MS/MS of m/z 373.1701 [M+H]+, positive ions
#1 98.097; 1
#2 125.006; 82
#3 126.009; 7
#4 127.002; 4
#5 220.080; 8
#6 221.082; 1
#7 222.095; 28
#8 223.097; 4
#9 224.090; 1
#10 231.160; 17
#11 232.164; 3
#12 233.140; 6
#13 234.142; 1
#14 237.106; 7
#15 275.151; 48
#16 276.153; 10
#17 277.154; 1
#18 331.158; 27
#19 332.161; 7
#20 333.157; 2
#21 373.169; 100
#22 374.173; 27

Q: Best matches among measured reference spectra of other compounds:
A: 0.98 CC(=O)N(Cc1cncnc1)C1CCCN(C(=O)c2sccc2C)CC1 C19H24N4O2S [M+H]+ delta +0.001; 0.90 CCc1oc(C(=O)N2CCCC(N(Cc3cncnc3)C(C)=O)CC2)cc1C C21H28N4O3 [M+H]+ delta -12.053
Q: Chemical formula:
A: C19H24N4O2S
Q: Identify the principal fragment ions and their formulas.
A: 331.158 C17H23N4OS+, 275.151 C14H19N4O2+, 237.106 C12H17N2OS+, 233.140 C12H17N4O+, 231.160 C13H19N4+, 222.095 C12H16NOS+, 220.080 C12H14NOS+, 125.006 C6H5OS+
Q: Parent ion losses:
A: C2H2O (ketene) to 331.158
Q: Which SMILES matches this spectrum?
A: CC(=O)N(Cc1cncnc1)C1CCCN(C(=O)c2ccc(C)s2)CC1
Q: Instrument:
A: Bruker timsTOF Pro 2
Q: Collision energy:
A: 20 eV
Q: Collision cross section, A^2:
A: 188.4
